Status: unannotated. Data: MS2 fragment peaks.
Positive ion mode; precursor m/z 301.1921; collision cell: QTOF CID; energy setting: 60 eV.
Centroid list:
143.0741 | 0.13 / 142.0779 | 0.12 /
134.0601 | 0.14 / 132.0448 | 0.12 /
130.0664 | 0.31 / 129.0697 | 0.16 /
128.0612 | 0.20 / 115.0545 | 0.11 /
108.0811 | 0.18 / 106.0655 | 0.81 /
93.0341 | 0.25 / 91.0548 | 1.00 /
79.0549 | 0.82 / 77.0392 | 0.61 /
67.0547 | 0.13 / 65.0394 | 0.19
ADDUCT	[M+H]+
FORMULA	C18H24N2O2
GROUPS	amide; alcohol; tertiary amine; benzene ring; piperidine
SMILES	C1=CCC(C(=O)Nc2cccc(CN3CCC(O)CC3)c2)C1
